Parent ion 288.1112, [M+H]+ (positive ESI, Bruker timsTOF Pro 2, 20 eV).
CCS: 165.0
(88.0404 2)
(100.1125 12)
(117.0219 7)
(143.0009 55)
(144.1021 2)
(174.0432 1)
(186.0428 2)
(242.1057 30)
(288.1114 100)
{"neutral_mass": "287.1037", "candidate_formulas": "C9H21NO7S (+0.2 ppm), C12H18ClN3O3 (+0.9 ppm), C13H13F4N3 (-2.2 ppm), C10H14F5N3O (-6.2 ppm), C18H13N3O (-6.8 ppm); 29 CHNOPSFCl formulas within 10 ppm", "formula": "C12H18ClN3O3", "smiles": "CC(C)CC(C(=O)O)N(C)C(=O)c1c(Cl)cnn1C"}
